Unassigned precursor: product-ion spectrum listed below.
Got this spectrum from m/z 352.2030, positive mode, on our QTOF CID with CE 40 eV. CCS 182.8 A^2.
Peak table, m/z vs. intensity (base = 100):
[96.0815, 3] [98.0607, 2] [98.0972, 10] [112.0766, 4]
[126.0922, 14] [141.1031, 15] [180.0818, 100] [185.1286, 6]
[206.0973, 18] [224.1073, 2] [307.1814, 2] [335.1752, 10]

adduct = [M+H]+
neutral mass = 351.1947
precursor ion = C21H26N3O2+
fragments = 335.1752 C21H23N2O2+; 206.0973 C15H12N+; 180.0818 C13H10N+; 141.1031 C7H13N2O+; 126.0922 C7H12NO+
formula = C21H25N3O2
rdbe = 11
groups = amide, alcohol, tertiary amine, benzene ring, indole, piperidine
smiles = C1CN(CC(O)Cn2c3ccccc3c3ccccc32)CCC1C(N)=O
